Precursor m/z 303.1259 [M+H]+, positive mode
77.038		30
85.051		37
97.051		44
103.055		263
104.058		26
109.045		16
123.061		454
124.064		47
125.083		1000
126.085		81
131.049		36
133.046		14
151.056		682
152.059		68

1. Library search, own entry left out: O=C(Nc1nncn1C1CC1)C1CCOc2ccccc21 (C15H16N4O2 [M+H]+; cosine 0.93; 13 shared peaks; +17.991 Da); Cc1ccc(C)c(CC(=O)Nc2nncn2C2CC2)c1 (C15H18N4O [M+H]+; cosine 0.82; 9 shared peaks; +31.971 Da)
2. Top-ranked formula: C15H15FN4O2
3. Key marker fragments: 77.038 = phenyl
4. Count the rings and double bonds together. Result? 10
5. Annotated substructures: amide, benzene ring, aryl fluoride
6. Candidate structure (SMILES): O=C(Nc1nncn1C1CC1)C1CCOc2c(F)cccc21
7. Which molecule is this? N-(4-cyclopropyl-4H-1,2,4-triazol-3-yl)-8-fluoro-3,4-dihydro-2H-1-benzopyran-4-carboxamide
8. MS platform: Bruker timsTOF Pro 2
9. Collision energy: 40 eV
10. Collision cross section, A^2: 163.2
